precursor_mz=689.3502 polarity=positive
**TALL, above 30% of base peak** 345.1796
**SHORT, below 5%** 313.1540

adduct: [2M+H]+
formula: C17H23F3N2O2
instrument: Bruker timsTOF Pro 2
collision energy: 20 eV
ccs: 242.7
